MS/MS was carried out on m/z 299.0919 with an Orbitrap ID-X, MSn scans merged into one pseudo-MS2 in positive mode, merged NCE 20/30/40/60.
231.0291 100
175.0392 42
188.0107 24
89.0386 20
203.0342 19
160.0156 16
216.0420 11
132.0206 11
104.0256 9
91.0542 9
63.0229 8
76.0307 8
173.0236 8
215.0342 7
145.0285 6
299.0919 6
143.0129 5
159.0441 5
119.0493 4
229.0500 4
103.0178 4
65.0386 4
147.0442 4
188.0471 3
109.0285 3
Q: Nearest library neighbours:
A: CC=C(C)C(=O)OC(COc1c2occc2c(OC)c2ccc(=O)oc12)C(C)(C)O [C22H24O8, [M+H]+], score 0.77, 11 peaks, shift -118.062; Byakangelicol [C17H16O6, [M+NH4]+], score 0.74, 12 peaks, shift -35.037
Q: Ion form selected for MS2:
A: [M+H-H2O]+
Q: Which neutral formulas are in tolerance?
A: C18H20OS2 (-1.2 ppm), C17H16O6 (+1.6 ppm), C11H9FN10O (+2.2 ppm), C13H20F4S2 (+3.0 ppm); 31 CHNOPSFCl formulas within 5 ppm
Q: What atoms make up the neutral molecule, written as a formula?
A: C17H16O6
Q: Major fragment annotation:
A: 231.0291 C12H7O5+; 216.0420 C12H8O4+; 215.0342 C12H7O4+; 203.0342 C11H7O4+; 188.0107 C10H4O4+; 175.0392 C10H7O3+; 173.0236 C10H5O3+; 63.0229 C5H3+
Q: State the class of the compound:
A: Furanocoumarins
Q: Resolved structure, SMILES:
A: C=C(C)C(O)COc1c2ccoc2c(OC)c2oc(=O)ccc12
Q: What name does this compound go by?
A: Apaensin
Q: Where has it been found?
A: Angelica dahurica
